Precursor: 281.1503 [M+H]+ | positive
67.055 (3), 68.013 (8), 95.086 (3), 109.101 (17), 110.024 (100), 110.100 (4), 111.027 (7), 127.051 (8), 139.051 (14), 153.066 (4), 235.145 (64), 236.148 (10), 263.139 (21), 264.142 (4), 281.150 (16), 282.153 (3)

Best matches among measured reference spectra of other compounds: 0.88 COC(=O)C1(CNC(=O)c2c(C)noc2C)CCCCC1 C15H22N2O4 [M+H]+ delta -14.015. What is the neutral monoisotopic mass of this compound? 280.1423. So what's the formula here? C14H20N2O4. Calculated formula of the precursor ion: C14H21N2O4+. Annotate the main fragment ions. 263.139 C14H19N2O3+, 235.145 C13H19N2O2+, 139.051 C6H7N2O2+, 110.024 C5H4NO2+, 109.101 C8H13+. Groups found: carboxylic acid; amide; piperidine. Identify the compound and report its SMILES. Cc1ocnc1C(=O)N1CCCC(C(C)(C)C(=O)O)C1. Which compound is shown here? 2-methyl-2-[1-(5-methyl-1,3-oxazole-4-carbonyl)piperidin-3-yl]propanoic acid. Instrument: Bruker timsTOF Pro 2. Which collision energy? 20/40/60 eV combined. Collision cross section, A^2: 159.0.
